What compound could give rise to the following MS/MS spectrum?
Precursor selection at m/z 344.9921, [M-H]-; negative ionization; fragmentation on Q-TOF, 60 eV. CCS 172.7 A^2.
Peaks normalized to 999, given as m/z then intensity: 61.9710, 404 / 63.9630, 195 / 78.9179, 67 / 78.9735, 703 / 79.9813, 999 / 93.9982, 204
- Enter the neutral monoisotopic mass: 345.9987
- Formula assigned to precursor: C12H14BrN2O3S-
- Key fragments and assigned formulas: 93.9982 CH4NO2S-, 79.9813 H2NO2S-, 78.9735 HNO2S-, 78.9179 Br-, 63.9630 O2S-, 61.9710 NOS-
- Precursor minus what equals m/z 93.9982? C11H10BrNO
- Which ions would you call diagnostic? 78.9179 = bromide
- Molecular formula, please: C12H15BrN2O3S
- Number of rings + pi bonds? 6
- Groups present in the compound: amide, sulfonamide, benzene ring, aryl bromide
- Compound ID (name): 1-(4-bromophenyl)-N-(2-sulfamoylethyl)cyclopropane-1-carboxamide
- Molecular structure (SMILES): NS(=O)(=O)CCNC(=O)C1(c2ccc(Br)cc2)CC1
